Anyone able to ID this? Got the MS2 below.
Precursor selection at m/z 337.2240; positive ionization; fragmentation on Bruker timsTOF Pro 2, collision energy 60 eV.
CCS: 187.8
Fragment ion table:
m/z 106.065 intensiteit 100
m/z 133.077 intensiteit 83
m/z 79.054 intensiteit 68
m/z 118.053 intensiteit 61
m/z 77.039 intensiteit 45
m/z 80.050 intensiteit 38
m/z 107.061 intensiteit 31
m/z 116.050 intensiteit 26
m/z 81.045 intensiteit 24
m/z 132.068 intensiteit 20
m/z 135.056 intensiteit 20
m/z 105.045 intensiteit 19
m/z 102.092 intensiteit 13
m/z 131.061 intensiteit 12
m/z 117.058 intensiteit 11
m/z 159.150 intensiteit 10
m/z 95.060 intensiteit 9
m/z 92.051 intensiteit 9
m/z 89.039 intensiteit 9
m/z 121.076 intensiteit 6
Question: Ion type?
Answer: [M+H]+
Question: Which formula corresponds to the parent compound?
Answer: C17H28N4O3
Question: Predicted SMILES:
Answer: COCCN1CCN(C(=O)c2c[nH]nc2C2CCOCC2)CC1C
Question: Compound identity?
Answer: 1-(2-methoxyethyl)-2-methyl-4-[3-(oxan-4-yl)-1H-pyrazole-4-carbonyl]piperazine
